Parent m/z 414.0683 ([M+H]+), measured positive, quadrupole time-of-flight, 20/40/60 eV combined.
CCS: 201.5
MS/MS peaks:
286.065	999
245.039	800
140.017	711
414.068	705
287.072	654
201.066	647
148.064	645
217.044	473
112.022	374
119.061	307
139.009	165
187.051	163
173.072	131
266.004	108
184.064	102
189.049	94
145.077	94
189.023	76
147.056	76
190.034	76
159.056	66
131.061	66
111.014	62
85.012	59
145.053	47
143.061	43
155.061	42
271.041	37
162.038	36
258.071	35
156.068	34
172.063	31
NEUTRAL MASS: 413.0601
PRECURSOR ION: C20H17ClN3O3S+
FORMULA: C20H16ClN3O3S
RDBE: 14
SMILES: Cc1nc(COc2ccc(Cl)cc2)sc1C(=O)N1CC(=O)Nc2ccccc21
